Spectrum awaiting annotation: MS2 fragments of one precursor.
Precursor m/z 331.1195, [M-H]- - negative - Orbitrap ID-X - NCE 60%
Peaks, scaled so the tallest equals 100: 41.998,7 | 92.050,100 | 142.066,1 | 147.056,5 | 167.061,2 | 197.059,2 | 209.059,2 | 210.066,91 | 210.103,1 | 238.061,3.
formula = C19H16N4O2
smiles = Cc1ccc2ncc3c(=O)n(CC(=O)Nc4ccccc4)[nH]c3c2c1
name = 2-{8-METHYL-3-OXO-2H,3H,5H-PYRAZOLO[4,3-C]QUINOLIN-2-YL}-N-PHENYLACETAMIDE
